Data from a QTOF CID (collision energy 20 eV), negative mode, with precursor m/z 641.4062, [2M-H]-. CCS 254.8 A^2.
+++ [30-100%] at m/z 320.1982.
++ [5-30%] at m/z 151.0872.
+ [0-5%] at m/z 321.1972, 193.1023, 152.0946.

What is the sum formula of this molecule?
C17H27N3O3
Q: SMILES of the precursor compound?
CC1CC(C(=O)O)CC(C)N1Cc1noc(C2CCCCC2)n1
